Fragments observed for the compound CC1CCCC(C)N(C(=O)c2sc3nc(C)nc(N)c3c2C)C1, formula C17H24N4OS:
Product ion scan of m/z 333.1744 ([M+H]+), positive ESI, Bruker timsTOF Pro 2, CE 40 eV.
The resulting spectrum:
126.129 22 C8H16N+
137.018 179
154.124 28 C9H16NO+
163.034 34 C8H7N2S+
165.013 74
178.044 217 C8H8N3S+
180.060 66 C8H10N3S+
206.039 999 C9H8N3OS+
208.055 21 C9H10N3OS+
223.066 42 C9H11N4OS+
316.149 62 C17H22N3OS+
333.175 399 C17H25N4OS+
Collision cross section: 183.7
